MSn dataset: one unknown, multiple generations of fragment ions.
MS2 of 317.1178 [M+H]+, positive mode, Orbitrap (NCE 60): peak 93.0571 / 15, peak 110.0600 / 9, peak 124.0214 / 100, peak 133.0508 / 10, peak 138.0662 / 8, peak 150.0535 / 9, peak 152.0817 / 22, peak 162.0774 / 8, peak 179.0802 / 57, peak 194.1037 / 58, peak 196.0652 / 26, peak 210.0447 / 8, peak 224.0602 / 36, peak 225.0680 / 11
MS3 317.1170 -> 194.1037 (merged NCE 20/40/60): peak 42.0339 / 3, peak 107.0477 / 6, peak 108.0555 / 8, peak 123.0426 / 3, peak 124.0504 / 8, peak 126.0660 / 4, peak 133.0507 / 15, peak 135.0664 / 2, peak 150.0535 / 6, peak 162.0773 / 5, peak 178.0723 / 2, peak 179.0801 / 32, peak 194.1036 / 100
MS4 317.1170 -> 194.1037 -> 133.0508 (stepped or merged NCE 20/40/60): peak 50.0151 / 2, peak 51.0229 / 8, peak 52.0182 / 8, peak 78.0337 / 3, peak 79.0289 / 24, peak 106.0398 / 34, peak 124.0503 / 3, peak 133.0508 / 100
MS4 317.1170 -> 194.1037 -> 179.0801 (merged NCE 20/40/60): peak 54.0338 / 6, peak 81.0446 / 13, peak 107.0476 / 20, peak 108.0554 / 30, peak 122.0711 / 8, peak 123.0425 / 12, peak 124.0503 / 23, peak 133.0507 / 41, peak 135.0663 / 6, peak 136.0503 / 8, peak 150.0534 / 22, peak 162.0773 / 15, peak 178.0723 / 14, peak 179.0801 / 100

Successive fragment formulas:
C14H17N6OS+ -(C6H5NS)-> C8H12N5O+ -(C2H7NO)-> C6H5N4+
C14H17N6OS+ -(C6H5NS)-> C8H12N5O+ -(CH3)-> C7H9N5O+
1. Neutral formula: C14H16N6OS
2. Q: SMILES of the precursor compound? COc1nn(C)cc1-c1nnc(SCc2ccccn2)n1C
